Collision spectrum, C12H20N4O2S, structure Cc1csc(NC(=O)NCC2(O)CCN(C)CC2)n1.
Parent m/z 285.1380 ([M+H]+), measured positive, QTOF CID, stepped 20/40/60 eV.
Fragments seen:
+++, 30-100%:
171.113 [C8H15N2O2+]
++, 5-30%:
141.012 [C5H5N2OS+]; 153.103 [C8H13N2O+]; 115.033 [C4H7N2S+]; 110.097 [C7H12N+]; 145.134 [C7H17N2O+]; 110.060 [C6H8NO+]
+, 0-5%:
82.065 [C5H8N+]
Ion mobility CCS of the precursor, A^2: 168.5
